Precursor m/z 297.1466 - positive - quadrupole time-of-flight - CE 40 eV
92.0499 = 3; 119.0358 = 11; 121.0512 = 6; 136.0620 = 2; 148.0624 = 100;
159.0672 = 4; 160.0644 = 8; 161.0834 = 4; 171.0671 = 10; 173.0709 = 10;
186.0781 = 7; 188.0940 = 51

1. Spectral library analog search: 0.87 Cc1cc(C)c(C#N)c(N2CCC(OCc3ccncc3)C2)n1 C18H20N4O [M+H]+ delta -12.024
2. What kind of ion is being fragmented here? [M+H]+
3. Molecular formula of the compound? C15H16N6O
4. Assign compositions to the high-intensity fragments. 188.0940 C9H10N5+; 186.0781 C9H8N5+; 171.0671 C9H7N4+; 148.0624 C6H6N5+; 119.0358 C5H3N4+
5. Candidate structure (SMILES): O(Cc1ccncc1)C1CCN(c2ncnc3nc[nH]c23)C1
6. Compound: 6-{3-[(pyridin-4-yl)methoxy]pyrrolidin-1-yl}-7H-purine
